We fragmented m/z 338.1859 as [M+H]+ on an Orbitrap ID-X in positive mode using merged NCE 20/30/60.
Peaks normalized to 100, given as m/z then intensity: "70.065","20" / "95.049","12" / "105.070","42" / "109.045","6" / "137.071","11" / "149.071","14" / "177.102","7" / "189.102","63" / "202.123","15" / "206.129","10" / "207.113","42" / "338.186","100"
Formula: C20H23N3O2
Smiles: Cc1ccccc1CC(=O)N1CC(Cn2nc(C3CC3)ccc2=O)C1
